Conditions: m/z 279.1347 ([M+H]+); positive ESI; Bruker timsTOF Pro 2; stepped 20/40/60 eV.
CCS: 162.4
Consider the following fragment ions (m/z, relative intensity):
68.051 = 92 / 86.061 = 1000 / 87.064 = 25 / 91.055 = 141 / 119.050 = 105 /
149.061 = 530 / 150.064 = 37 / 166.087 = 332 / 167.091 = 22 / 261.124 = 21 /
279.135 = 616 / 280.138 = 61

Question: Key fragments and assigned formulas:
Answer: 166.087 C9H12NO2+; 149.061 C9H9O2+; 119.050 C8H7O+; 91.055 C7H7+; 86.061 C4H8NO+
Question: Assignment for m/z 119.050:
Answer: C8H7O+
Question: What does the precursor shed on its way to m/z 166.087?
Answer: C5H7NO2
Question: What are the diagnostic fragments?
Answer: 91.055 = benzyl/tropylium
Question: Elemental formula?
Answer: C14H18N2O4
Question: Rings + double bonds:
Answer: 7
Question: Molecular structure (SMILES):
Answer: O=C(NCCc1ccc2c(c1)OCO2)C1CC(O)CN1
